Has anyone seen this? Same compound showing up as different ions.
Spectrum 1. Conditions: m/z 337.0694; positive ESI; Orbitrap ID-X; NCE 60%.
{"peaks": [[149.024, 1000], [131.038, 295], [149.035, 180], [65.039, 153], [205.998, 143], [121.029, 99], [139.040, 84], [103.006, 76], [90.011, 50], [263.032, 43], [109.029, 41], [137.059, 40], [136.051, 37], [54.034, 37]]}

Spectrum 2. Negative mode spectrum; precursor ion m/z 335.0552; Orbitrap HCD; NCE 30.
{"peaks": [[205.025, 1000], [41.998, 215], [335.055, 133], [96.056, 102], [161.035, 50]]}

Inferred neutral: 336.0621 from 337.0694 as [M+H]+; 336.0625 from 335.0552 as [M-H]-
From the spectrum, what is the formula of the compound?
C14H13ClN4O4
What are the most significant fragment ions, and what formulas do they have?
from the [M-H]- precursor, 205.025 C9H5N2O4-, 161.035 C8H5N2O2-, 41.998 CNO-
Identify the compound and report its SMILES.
Cc1nn(C)c(C(=O)NNC(=O)c2ccc3c(c2)OCO3)c1Cl
